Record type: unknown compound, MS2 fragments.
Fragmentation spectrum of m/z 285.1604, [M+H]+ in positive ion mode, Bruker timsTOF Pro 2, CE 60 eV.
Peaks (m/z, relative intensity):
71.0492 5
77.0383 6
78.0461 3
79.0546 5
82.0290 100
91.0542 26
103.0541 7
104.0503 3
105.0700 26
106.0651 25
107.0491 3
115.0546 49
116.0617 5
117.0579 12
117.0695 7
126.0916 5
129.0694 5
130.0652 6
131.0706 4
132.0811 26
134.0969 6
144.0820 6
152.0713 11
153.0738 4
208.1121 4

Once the [M+H]+ adduct is accounted for, M = 285.1604 - 1.0073 = 284.1531 Da.
Mass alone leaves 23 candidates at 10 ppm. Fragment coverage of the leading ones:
C10H20N8S -0.1 ppm, 70%
C14H21FN2O3 -1.7 ppm, 82%
C17H20N2O2 +2.3 ppm, 98%
C10H17FN8O +7.7 ppm, 95%
C14H24N2O2S -9.6 ppm, 80%
C17H20N2O2 explains m/z 152.0713 as C8H10NO2+, a fragment for which C10H17FN8O has no subformula.
Fragment-based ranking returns C17H20N2O2; error = +2.3 ppm, RDBE = 9.
Can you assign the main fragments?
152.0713 C8H10NO2+, loss of C9H11N
132.0811 C9H10N+, loss of C8H11NO2
117.0579 C8H7N+, loss of C9H14NO2
115.0546 C9H7+, loss of C8H14N2O2
106.0651 C7H8N+, loss of C10H13NO2
105.0700 C8H9+, loss of C9H12N2O2
103.0541 C8H7+, loss of C9H14N2O2
91.0542 C7H7+, loss of C10H14N2O2; benzyl/tropylium
82.0290 C4H4NO+, loss of C13H17NO
Fragment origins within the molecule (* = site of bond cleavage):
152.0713 *C(=O)c1c(C)noc1C(C)C
132.0811 *Nc1ccc2c(c1)CCC2
115.0546 *c1ccc2c(c1)CCC2
82.0290 *c1onc(C)c1*
Assigned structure Cc1noc(C(C)C)c1C(=O)Nc1ccc2c(c1)CCC2; molecular formula C17H20N2O2.
